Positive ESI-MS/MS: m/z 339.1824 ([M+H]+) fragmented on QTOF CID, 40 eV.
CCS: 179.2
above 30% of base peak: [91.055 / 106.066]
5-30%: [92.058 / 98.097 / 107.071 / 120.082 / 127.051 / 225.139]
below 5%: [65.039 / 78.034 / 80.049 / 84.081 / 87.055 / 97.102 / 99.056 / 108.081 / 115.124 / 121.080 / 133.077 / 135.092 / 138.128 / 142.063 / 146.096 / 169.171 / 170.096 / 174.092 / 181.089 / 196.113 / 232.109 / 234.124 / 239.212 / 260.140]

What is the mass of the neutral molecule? 338.1743
Which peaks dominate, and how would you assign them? 127.051 C5H7N2O2+; 106.066 C7H8N+; 91.055 C7H7+
Propose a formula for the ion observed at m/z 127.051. C5H7N2O2+
What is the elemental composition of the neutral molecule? C19H22N4O2
Substructures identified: amide; tertiary amine; urea; benzene ring; pyridine
Canonical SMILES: CC(c1ccccn1)N(CC(=O)N1CCNC1=O)Cc1ccccc1
